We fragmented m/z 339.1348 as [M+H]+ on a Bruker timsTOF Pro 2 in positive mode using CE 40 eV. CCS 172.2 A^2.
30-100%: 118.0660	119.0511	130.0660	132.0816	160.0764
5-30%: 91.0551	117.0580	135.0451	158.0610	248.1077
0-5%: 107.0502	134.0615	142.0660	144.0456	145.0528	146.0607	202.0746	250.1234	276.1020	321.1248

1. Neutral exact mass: 338.1267
2. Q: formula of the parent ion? C19H19N2O4+
3. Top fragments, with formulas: 160.0764 C10H10NO+, 132.0816 C9H10N+, 119.0511 C8H7O+
4. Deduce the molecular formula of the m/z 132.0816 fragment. C9H10N+
5. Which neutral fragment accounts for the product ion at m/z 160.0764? C9H9NO3
6. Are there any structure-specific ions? 91.0551 = benzyl/tropylium
7. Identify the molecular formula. C19H18N2O4
8. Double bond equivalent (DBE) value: 12
9. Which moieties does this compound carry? carboxylic acid; amide; lactam; benzene ring
10. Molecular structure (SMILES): CN1C(=O)CC(C(=O)NCc2cccc(C(=O)O)c2)c2ccccc21
